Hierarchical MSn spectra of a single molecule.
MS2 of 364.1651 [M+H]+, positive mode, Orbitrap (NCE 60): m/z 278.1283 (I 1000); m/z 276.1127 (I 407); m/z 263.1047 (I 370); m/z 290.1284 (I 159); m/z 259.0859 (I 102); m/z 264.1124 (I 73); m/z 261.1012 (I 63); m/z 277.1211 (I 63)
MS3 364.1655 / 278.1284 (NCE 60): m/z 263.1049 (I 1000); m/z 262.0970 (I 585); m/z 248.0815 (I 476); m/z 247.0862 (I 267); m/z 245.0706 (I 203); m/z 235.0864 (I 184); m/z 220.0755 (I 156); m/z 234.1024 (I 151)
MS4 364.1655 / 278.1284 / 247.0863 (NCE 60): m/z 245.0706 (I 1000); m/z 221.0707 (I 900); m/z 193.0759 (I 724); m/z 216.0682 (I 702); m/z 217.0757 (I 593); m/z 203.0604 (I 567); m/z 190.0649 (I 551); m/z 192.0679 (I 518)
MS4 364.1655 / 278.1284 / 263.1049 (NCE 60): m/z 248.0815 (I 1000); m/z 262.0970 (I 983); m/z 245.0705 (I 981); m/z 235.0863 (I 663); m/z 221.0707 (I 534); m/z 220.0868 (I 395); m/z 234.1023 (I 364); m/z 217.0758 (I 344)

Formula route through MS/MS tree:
C21H22N3O3+, minus C4H6O2 gives C17H16N3O+, minus CH5N gives C16H11N2O+
C21H22N3O3+, minus C4H6O2 gives C17H16N3O+, minus CH3 gives C16H13N3O+
What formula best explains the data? C21H21N3O3. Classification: Organoheterocyclic compounds > Quinolines and derivatives > Quinoline carboxylic acids. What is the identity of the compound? Ozenoxacin. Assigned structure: CNc1ncc(-c2ccc3c(=O)c(C(=O)O)cn(C4CC4)c3c2C)cc1C.
